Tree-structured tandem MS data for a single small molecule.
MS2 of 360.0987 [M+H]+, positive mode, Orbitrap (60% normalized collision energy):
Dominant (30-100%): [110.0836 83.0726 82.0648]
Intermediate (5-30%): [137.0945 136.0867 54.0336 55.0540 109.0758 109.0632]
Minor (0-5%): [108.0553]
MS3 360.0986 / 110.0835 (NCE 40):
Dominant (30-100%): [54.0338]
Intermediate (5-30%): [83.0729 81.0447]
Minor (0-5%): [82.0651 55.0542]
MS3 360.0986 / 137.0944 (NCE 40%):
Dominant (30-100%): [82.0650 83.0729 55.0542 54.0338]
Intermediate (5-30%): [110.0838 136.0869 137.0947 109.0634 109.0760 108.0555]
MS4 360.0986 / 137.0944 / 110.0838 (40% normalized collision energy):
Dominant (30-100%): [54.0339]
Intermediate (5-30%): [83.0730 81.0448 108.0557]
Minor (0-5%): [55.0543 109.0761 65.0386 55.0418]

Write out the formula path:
C15H17F3N3O2S+, minus C9H7F3NO2S gives C6H10N2+
C15H17F3N3O2S+, minus C8H6F3O2S gives C7H11N3+, minus CHN gives C6H10N2+
FORMULA	C15H16F3N3O2S
SMILES	c1cc(CC(F)(F)F)ccc1S(=O)(=O)Nc1cnn2c1CCCC2
